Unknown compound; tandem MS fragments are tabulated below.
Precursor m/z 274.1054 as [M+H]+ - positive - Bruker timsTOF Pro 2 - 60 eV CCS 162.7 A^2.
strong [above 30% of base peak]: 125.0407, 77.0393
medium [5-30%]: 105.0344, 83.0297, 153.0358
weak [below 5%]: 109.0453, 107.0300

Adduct [M+H]+ -> M = 274.1054 - 1.0073 = 273.0981 Da
Of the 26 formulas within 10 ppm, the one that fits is C13H14F3NO2 (+1.7 ppm, RDBE 6).
My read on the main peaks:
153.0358 C8H6FO2+, loss of C5H9F2N
109.0453 C7H6F+, loss of C6H9F2NO2; fluorobenzyl
The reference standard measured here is 4-[(4,4-difluoropiperidin-1-yl)methyl]-2-fluorobenzoic acid, C13H14F3NO2, C1CN(Cc2ccc(C(=O)O)c(F)c2)CCC1(F)F.
